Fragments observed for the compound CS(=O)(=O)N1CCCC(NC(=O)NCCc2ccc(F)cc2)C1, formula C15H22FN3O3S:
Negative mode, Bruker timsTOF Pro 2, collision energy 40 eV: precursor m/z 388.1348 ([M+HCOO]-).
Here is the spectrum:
93.9962 176 CH4NO2S-
177.0700 999 C6H13N2O2S-
178.0816 28
203.0473 37
220.0743 38
220.0780 97
